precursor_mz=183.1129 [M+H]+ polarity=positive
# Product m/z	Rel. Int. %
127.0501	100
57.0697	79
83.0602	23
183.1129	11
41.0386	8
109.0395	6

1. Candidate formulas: C9H14N2O2 (+0.5 ppm)
2. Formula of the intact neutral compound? C9H14N2O2
3. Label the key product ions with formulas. 127.0501 C5H7N2O2+; 83.0602 C4H7N2+; 57.0697 C4H9+
4. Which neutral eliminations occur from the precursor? C4H8 (butene) to 127.0501
5. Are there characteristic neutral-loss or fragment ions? 57.0697 = butyl cation
6. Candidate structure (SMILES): Cc1c(C(=O)O)cnn1CC(C)C
7. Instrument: Orbitrap ID-X
8. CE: NCE 30%
